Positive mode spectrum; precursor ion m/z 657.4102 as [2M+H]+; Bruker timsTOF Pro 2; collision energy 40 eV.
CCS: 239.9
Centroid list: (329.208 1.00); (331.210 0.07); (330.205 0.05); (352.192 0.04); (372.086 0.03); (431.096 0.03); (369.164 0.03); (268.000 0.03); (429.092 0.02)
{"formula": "C17H24N6O"}
